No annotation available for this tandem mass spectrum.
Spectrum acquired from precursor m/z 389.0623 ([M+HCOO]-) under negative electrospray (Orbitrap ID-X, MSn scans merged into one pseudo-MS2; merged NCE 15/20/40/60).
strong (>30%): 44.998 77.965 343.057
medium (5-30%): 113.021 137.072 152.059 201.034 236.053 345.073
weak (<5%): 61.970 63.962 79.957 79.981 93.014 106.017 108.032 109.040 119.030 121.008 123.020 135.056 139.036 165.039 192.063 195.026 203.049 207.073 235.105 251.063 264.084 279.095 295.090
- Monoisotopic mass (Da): 344.0642
- State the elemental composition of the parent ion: C15H15F2N2O6S-
- Annotate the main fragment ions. 345.073 C14H15F2N2O4S-; 343.057 C14H13F2N2O4S-; 236.053 C12H8F2NO2-; 77.965 NO2S-; 44.998 CHO2-
- What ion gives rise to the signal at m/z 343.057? C14H13F2N2O4S-
- NEUTRAL_LOSSES: CO2 (carbon dioxide) to 345.073; CH2O2 (formic acid from the adduct) to 343.057
- Molecular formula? C14H14F2N2O4S
- Equivalents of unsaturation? 8
- Identify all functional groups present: ester; sulfonamide; benzene ring; aryl fluoride
- Structural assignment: CCN1C=C(C(=O)OCc2cc(F)cc(F)c2)C(C)=NS1(=O)=O
- Compound: 3,5-DIFLUOROBENZYL 2-ETHYL-5-METHYL-2H-1,2,6-THIADIAZINE-4-CARBOXYLATE 1,1-DIOXIDE
